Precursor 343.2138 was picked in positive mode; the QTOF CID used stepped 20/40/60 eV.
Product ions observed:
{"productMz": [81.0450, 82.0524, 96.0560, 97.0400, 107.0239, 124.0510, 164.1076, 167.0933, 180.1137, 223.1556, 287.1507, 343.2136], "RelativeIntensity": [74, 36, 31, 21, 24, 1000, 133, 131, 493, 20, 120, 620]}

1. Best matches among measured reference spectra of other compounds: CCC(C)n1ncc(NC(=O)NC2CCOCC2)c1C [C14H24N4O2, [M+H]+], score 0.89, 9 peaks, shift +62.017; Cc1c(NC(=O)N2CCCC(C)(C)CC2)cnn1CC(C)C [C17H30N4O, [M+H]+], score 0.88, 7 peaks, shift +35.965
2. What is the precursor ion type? [M+H]+
3. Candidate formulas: C16H27FN4O3 (-0.6 ppm), C19H26N4O2 (+2.8 ppm), C14H32FN2O4P (-5.4 ppm); 33 CHNOPSFCl formulas within 10 ppm
4. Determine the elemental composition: C19H26N4O2
5. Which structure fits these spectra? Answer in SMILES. CCC(C)n1ncc(NC(=O)N2CCOCC2c2ccccc2)c1C
